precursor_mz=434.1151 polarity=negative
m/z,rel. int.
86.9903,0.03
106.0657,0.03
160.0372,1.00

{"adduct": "[M-H]-", "formula": "C21H20F3N3O2S", "smiles": "CCN1C(=O)C(CC(=O)Nc2cccc(C)c2)SC1=Nc1cccc(C(F)(F)F)c1", "instrument": "Orbitrap ID-X", "collision_energy": "60% (normalized)"}
